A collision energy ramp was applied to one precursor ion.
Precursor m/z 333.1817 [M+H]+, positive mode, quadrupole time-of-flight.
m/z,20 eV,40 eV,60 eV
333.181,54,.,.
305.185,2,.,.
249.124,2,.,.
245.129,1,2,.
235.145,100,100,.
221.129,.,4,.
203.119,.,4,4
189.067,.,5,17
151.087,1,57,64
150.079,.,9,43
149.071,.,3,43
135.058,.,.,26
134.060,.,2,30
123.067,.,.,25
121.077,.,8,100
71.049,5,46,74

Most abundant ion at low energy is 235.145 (C13H19N2O2+); at high energy it is 121.077 (C7H9N2+).
{"fragments": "235.145 C13H19N2O2+, 189.067 C10H9N2O2+, 151.087 C8H11N2O+, 150.079 C8H10N2O+, 149.071 C8H9N2O+, 134.060 C8H8NO+, 123.067 C7H9NO+, 121.077 C7H9N2+", "formula": "C18H24N2O4", "smiles": "CC(C)(C)C(=O)N1CCOc2ccc(NC(=O)C3CCCO3)cc21"}
